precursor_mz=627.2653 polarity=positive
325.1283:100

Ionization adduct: [2M+Na]+
Elemental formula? C15H18N4O3
Fragment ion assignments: 325.1283 C15H18N4NaO3+
Instrument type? Bruker timsTOF Pro 2
Energy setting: stepped 20/40/60 eV
Collision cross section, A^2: 245.6
